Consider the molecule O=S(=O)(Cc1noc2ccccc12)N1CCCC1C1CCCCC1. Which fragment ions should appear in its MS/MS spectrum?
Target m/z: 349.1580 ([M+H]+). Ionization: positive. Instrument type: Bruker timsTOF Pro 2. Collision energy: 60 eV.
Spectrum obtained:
**> 30 %** 77.0400 102.0348 104.0505 132.0455
**5–30 %** 79.0558 81.0711 91.0552 93.0712 95.0863 105.0345 110.0973 130.0406
